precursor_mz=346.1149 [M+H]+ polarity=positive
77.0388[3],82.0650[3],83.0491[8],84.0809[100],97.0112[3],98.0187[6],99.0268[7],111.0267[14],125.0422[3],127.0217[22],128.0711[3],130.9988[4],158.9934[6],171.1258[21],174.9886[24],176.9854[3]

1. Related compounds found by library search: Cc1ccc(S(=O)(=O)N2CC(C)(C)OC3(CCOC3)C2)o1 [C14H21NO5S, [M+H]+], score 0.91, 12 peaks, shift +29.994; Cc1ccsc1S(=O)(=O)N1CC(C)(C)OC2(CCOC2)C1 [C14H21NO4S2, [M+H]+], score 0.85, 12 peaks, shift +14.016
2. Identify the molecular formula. C15H23NO4S2
3. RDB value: 5
4. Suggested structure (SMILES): Cc1cc(C)c(S(=O)(=O)N2CC(C)(C)OC3(CCOC3)C2)s1
5. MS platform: Bruker timsTOF Pro 2
6. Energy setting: 40 eV
7. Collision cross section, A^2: 177.8
